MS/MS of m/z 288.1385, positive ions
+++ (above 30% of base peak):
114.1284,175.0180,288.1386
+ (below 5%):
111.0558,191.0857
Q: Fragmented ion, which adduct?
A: [M+H]+
Q: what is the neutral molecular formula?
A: C12H21N3O3S
Q: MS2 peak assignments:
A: 191.0857 C7H15N2O2S+; 175.0180 C5H7N2O3S+; 114.1284 C7H16N+
Q: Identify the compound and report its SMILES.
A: CCC1CCN(S(=O)(=O)NCc2ocnc2C)CC1
Q: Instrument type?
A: Bruker timsTOF Pro 2
Q: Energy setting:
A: 20 eV
Q: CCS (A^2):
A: 169.8
